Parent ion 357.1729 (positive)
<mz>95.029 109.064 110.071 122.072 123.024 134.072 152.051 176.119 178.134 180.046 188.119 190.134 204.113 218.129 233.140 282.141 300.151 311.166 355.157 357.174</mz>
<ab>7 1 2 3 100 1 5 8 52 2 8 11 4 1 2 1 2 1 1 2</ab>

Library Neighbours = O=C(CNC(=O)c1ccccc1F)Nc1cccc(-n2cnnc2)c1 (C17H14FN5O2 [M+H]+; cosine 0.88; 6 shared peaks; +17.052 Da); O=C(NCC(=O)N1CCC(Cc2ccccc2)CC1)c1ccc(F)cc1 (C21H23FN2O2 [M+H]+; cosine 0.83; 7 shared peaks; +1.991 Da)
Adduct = [M+H]+
Formula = C19H21FN4O2
Precursor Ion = C19H22FN4O2+
Smiles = c1nc(N2CCCCC2)ccc1NC(=O)CNC(=O)c1ccc(F)cc1
Instrument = Bruker timsTOF Pro 2
Collision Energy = 40 eV
Ccs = 194.6
